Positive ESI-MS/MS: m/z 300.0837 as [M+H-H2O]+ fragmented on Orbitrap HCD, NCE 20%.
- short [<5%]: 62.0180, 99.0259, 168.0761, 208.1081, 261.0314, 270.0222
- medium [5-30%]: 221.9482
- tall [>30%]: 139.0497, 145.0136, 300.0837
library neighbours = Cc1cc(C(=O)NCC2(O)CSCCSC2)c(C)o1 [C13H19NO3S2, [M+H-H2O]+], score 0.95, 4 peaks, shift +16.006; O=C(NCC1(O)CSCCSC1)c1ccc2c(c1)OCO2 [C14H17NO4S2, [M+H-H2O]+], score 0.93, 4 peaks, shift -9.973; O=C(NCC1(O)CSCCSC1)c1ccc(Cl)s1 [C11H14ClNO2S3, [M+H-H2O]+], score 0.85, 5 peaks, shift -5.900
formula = C12H19N3O3S2
smiles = COc1nn(C)cc1C(=O)NCC1(O)CSCCSC1
